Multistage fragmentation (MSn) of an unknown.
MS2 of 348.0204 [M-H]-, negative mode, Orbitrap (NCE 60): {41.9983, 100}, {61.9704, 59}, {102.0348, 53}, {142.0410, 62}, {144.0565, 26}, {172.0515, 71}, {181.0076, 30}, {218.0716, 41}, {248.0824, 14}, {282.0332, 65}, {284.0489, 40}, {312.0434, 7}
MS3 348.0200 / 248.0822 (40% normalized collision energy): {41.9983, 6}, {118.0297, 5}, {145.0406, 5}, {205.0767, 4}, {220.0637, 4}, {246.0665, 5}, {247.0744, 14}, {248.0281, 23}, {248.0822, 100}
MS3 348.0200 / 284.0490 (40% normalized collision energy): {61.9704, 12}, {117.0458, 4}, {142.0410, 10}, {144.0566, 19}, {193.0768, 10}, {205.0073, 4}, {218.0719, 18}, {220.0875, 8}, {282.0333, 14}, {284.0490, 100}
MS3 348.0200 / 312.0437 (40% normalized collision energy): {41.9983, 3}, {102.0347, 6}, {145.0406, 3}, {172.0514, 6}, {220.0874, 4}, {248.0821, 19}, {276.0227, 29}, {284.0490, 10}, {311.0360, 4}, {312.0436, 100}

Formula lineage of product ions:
C15H11ClN3O3S-, minus ClHO2S gives C15H10N3O-
C15H11ClN3O3S-, minus CHClO gives C14H10N3O2S-
C15H11ClN3O3S-, minus ClH gives C15H10N3O3S-
1. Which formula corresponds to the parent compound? C15H12ClN3O3S
2. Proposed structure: O=C(CCl)Nc1cccc(NC2=NS(=O)(=O)c3ccccc32)c1
